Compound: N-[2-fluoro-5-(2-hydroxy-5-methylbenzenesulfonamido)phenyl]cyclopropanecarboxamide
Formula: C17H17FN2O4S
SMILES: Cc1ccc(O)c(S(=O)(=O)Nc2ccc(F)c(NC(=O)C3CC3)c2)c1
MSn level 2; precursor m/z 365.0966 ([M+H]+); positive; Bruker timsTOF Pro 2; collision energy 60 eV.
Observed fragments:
126.060 [100]
125.052 [5]
110.041 [4]
107.061 [10]
99.049 [7]
98.041 [14]
77.040 [2]
Ion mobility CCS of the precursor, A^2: 191.7
